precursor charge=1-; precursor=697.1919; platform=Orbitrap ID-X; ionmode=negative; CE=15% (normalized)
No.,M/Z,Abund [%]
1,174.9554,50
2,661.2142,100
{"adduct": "[M+Cl]-", "formula": "C32H38O15", "precursor_ion": "C32H38ClO15-", "fragments": "661.2142 C32H37O15-", "groups": "phenol; alcohol; glycoside; benzene ring; prenyl", "name": "Epimedoside A", "smiles": "CC(C)=CCc1c(OC2OC(CO)C(O)C(O)C2O)cc(O)c2c(=O)c(OC3OC(C)C(O)C(O)C3O)c(-c3ccc(O)cc3)oc12"}
